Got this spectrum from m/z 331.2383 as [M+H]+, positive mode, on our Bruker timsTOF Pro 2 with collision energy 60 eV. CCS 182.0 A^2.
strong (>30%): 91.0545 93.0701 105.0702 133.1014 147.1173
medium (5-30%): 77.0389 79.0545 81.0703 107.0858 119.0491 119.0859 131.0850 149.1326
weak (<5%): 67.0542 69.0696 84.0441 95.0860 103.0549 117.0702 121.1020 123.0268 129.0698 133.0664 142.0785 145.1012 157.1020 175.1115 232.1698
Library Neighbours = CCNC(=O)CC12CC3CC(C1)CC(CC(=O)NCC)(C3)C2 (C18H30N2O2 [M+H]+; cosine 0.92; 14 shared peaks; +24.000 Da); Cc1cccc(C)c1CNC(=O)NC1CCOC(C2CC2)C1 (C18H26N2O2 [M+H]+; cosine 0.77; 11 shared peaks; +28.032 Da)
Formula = C20H30N2O2
Precursor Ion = C20H31N2O2+
Fragments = 175.1115 C12H15O+; 149.1326 C11H17+; 147.1173 C11H15+; 145.1012 C11H13+; 133.1014 C10H13+; 131.0850 C10H11+; 119.0491 C8H7O+
Groups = amide
Smiles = C1C2(CC(=O)NC3CC3)CC3CC(C2)CC1(CC(=O)NC1CC1)C3
